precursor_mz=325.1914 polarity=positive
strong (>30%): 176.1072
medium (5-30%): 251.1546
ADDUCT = [M+H]+
FORMULA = C20H24N2O2
PRECURSOR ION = C20H25N2O2+
RDBE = 10
SMILES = CCC(=O)N(CCN(C(=O)CC)c1ccccc1)c1ccccc1
INSTRUMENT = Orbitrap ID-X
COLLISION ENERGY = 30% (normalized)
